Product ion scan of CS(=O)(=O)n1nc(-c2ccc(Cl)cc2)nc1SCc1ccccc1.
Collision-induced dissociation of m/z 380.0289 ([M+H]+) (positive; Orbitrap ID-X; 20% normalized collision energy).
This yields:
91.054 (100), 301.043 (6), 302.051 (65), 317.038 (4), 380.029 (8)
